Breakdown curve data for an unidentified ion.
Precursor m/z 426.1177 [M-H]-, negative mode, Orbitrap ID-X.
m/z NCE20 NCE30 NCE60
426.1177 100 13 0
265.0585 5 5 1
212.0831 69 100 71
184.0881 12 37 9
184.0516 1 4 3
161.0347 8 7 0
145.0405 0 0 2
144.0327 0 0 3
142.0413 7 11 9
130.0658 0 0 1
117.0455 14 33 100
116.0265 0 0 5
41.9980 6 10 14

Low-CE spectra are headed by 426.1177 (C21H15F3N5O2-); high-CE spectra are headed by 117.0455 (C7H5N2-).
Label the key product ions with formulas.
212.0831 C12H10N3O-, 184.0881 C11H10N3-, 142.0413 C8H4N3-, 117.0455 C7H5N2-, 41.9980 CNO-
Which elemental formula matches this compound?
C21H16F3N5O2
What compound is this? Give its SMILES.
O=C(c1n[nH]c2ccccc12)N1CCCC1c1nc(-c2cccc(C(F)(F)F)c2)no1
Q: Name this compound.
3-(2-{3-[3-(TRIFLUOROMETHYL)PHENYL]-1,2,4-OXADIAZOL-5-YL}PYRROLIDINE-1-CARBONYL)-1H-INDAZOLE
